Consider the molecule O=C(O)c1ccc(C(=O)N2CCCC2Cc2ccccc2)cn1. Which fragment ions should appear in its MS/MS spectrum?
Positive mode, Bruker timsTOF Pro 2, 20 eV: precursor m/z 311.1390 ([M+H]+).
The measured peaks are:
160.1126:2[C11H14N+] 168.0818:3[C12H10N+] 174.0798:2[C10H10N2O+] 182.0605:2 188.1075:2[C12H14NO+] 196.0763:100 265.1345:41[C17H17N2O+] 293.1294:50[C18H17N2O2+] 311.1398:89[C18H19N2O3+]
